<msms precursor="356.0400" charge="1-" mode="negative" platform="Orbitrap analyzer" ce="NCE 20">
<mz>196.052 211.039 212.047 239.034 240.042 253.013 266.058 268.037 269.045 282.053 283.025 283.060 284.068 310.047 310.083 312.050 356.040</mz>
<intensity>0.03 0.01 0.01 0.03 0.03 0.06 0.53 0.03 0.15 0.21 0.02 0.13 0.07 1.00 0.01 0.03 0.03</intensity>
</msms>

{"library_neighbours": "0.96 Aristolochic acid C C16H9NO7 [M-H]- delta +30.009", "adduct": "[M-H]-", "formula": "C17H11NO8", "neutral_losses": "NO2 (a nitro radical) to 310.047", "np_class": "Alkaloids / Tyrosine alkaloids / Aporphine alkaloids", "smiles": "c12cc(C(=O)O)c3c([N+](=O)[O-])cc4c(OC)cc(O)cc4c3c1OCO2", "name": "Aristolochic acid d", "main_genus": "Aristolochia"}
